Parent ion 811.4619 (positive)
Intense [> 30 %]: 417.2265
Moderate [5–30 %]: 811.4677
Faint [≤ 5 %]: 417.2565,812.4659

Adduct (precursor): [2M+Na]+
Monoisotopic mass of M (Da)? 394.2369
Which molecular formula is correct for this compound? C23H30N4O2
What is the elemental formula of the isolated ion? C46H60N8NaO4+
Which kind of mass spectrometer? Bruker timsTOF Pro 2
CE: 20 eV
Collision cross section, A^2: 285.1
